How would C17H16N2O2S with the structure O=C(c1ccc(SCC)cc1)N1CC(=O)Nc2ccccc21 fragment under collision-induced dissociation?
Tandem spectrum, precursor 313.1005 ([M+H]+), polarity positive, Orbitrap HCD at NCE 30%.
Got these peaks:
tall (30-100%): m/z 165.037 [C9H9OS+]
medium (5-30%): m/z 171.092; 172.099; 313.101 [C17H17N2O2S+]
